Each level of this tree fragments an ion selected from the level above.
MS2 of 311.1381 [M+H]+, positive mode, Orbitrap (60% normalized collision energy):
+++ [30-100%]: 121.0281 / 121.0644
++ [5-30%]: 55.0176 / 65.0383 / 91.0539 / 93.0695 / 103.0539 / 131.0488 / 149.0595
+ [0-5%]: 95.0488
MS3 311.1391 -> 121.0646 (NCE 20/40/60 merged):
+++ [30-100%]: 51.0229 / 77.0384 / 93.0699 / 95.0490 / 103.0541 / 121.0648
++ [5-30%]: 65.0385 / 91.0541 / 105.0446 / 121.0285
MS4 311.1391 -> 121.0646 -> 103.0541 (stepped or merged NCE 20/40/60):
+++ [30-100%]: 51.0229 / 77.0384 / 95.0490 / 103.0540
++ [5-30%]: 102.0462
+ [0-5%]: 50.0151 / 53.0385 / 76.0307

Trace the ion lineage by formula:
C18H19N2O3+ -(C10H10N2O2)-> C8H9O+ -(H2O)-> C8H7+
formula	C18H18N2O3
smiles	CCOc1ccccc1C(=O)N1c2ccccc2CC1C(N)=O
name	1-(2-ethoxybenzoyl)indoline-2-carboxamide
